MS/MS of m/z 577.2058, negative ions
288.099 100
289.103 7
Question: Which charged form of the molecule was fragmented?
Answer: [2M-H]-
Question: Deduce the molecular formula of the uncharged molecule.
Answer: C14H15N3O4
Question: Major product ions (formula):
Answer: 288.099 C14H14N3O4-
Question: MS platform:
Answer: Bruker timsTOF Pro 2
Question: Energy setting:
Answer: 20 eV
Question: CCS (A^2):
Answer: 220.7
